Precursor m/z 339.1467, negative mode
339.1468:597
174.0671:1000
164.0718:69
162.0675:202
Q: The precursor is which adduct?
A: [M-H]-
Q: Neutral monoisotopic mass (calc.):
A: 340.1535
Q: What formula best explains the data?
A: C18H20N4O3
Q: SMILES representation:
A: COc1ccccc1CC(=O)NCc1c(C)nc2cc(=O)[nH]n2c1C
Q: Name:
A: N-({5,7-dimethyl-2-oxo-1H,2H-pyrazolo[1,5-a]pyrimidin-6-yl}methyl)-2-(2-methoxyphenyl)acetamide
Q: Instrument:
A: Bruker timsTOF Pro 2
Q: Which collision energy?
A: 20 eV
Q: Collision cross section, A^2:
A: 180.4
